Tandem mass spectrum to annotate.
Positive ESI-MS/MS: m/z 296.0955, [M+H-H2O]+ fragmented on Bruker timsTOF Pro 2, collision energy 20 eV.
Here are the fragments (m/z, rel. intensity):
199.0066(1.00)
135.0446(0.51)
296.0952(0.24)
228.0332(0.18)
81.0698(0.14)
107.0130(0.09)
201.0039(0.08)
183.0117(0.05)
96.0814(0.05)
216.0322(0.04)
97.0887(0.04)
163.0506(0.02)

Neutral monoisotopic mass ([M+H-H2O]+): 296.0955 + 17.0033 = 313.0988 Da
46 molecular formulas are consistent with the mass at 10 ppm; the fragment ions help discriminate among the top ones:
C12H13F2N5O3 +0.5 ppm, 96%
C13H17FN3O3P -1.2 ppm, 96%
C14H19NO5S +1.3 ppm, 95%
C7H14ClF2N9O +3.2 ppm, 96%
Both C14H19NO5S and C12H13F2N5O3 annotate the same product ions, yet the formula is C14H19NO5S (+1.3 ppm, RDBE 6).
Sub-formulas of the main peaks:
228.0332 C9H10NO4S+, loss of C5H8
199.0066 C8H7O4S+, loss of C6H11N
135.0446 C8H7O2+, loss of C6H11NO2S
107.0130 C6H3O2+, loss of C8H15NO2S
81.0698 C6H9+, loss of C8H9NO4S
Annotation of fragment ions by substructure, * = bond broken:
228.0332 *CNS(=O)(=O)c1cccc2c1OCCO2
199.0066 *S(=O)(=O)c1cccc2c1OCCO2
135.0446 *c1cccc2c1OCCO2
81.0698 *CC1CCCC1*
Conclusion: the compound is O=S(=O)(NCC1CCCC1O)c1cccc2c1OCCO2, formula C14H19NO5S.
